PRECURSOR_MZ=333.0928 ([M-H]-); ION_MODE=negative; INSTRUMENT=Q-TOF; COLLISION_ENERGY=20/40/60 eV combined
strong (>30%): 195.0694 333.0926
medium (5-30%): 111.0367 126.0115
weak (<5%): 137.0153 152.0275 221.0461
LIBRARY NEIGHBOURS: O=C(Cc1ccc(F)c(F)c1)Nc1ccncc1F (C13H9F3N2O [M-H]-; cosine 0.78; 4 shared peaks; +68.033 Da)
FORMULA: C16H16ClFN4O
SMILES: O=C(Nc1ccncc1F)N1CCN(c2cccc(Cl)c2)CC1
NAME: 4-(3-chlorophenyl)-N-(3-fluoropyridin-4-yl)piperazine-1-carboxamide
